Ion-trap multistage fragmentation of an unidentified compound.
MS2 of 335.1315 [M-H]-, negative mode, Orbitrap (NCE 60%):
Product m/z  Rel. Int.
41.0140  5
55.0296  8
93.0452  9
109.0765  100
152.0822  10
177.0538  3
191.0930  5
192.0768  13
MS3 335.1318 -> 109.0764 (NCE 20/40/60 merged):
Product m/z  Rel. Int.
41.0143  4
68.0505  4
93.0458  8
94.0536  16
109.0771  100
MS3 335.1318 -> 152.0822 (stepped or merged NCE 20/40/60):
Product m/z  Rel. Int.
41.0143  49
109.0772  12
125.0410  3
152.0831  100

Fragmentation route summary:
C16H17F2N4O2- -(C10H8F2N2O2)-> C6H9N2-
C16H17F2N4O2- -(C9H7F2NO)-> C7H10N3O-
{"formula": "C16H18F2N4O2", "smiles": "CCc1nc(N)n(CC(=O)NCc2ccc(F)cc2F)c(=O)c1C"}
